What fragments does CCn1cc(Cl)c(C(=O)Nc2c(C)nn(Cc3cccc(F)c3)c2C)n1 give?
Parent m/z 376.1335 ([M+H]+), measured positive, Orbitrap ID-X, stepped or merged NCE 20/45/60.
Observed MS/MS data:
intense (above 30% of base peak): 109.0447, 376.1332 | moderate (5-30%): 157.0162, 175.0270 | faint (below 5%): 83.0291, 128.9850, 143.0370, 267.0884
